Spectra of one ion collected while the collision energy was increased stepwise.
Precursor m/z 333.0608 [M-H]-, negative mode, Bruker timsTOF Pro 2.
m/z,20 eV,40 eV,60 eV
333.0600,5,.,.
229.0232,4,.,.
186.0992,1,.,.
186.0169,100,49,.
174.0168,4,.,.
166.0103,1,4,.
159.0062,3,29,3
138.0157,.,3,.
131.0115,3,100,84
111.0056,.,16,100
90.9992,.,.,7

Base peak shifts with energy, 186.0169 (C8H3F3NO-) first, then 111.0056 (C6HF2-) at the top of the ramp.
Question: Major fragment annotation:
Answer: 186.0169 C8H3F3NO-, 159.0062 C7H2F3O-, 131.0115 C6H2F3-, 111.0056 C6HF2-
Question: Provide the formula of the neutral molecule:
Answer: C15H9F3N4O2
Question: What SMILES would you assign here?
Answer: O=C(NCc1nc(-c2ccccn2)no1)c1cc(F)c(F)c(F)c1
